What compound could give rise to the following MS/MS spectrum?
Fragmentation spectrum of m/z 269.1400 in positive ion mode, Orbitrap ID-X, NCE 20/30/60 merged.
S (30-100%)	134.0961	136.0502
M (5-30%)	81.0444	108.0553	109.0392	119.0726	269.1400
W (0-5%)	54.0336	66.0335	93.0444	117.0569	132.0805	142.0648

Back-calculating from [M+H]+, 269.1400 - 1.0073 yields a neutral mass of 268.1327 Da.
Within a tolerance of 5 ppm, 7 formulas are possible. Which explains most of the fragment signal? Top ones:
C7H18ClFN8 +0.1 ppm, 31%
C15H16N4O +1.2 ppm, 100%
C15H24S2 +2.9 ppm, 0%
C12H17FN4O2 -3.1 ppm, 99%
C7H20N6O3S +3.6 ppm, 1%
Candidate C15H16N4O preferred (+1.2 ppm, RDBE 10); candidates such as C12H17FN4O2 achieve the same coverage only with more heteroatom kinds.
Peak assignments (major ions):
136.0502 C6H6N3O+, loss of C9H11N
134.0961 C9H12N+, loss of C6H5N3O
119.0726 C8H9N+, loss of C7H8N3O
108.0553 C5H6N3+, loss of C10H11NO
81.0444 C4H5N2+, loss of C11H12N2O
Output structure c1nc(C)ncc1NC(=O)N1CCc2cc(C)ccc21, formula C15H16N4O.
